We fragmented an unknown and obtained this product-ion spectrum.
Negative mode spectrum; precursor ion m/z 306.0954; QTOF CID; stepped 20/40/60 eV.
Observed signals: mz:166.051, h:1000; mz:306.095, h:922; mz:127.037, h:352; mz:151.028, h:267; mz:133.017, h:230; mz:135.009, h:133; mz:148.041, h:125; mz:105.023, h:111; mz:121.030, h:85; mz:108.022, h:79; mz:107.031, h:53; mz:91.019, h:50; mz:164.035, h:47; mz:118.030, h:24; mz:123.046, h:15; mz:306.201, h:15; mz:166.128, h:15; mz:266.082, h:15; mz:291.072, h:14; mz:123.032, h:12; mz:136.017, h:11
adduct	[M-H]-
formula	C16H15F2NO3
smiles	COc1ccc(C(=O)NCCc2cccc(F)c2F)c(O)c1
name	N-[2-(2,3-difluorophenyl)ethyl]-2-hydroxy-4-methoxybenzamide
